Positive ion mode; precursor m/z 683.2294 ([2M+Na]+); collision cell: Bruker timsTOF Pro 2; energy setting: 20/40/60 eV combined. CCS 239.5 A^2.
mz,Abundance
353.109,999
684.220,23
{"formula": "C15H17F3N2O3", "precursor_ion": "C30H34F6N4NaO6+"}
